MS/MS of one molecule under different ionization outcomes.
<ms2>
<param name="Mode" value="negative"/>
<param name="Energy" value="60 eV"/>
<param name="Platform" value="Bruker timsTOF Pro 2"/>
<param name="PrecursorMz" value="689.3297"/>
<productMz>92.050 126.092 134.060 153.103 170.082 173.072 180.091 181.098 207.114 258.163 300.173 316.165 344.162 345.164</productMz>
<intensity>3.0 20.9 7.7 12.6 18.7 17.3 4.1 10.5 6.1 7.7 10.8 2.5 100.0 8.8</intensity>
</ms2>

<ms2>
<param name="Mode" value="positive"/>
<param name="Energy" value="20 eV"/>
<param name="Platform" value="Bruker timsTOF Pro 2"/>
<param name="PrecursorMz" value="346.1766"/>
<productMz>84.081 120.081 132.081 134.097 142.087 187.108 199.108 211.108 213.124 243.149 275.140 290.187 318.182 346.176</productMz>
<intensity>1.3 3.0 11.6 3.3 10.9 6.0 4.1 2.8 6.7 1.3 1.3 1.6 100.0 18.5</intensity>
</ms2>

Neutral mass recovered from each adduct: 345.1685 from 689.3297 as [2M-H]-, 345.1693 from 346.1766 as [M+H]+.
So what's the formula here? C18H23N3O4. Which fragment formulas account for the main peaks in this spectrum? from the [M+H]+ precursor, 318.182 C17H24N3O3+; 213.124 C10H17N2O3+; 187.108 C8H15N2O3+; 142.087 C7H12NO2+; 132.081 C9H10N+. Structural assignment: C(C(=O)O)N1CCCCC(N2CCN(c3ccccc3)C(=O)C2)C1=O.
